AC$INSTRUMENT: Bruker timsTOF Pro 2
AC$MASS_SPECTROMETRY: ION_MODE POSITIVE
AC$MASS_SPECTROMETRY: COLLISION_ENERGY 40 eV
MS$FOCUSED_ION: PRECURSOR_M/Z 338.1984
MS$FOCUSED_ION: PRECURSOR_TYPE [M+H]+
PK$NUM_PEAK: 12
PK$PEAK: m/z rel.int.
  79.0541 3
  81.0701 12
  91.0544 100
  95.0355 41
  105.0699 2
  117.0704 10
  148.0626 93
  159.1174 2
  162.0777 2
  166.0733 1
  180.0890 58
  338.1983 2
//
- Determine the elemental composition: C19H23N5O
- Fragment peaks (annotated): 180.0890 C7H10N5O+, 148.0626 C6H6N5+, 117.0704 C9H9+, 91.0544 C7H7+, 81.0701 C6H9+
- Give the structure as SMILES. COCc1cc(NCC2(c3ccccc3)CCCC2)n2ncnc2n1
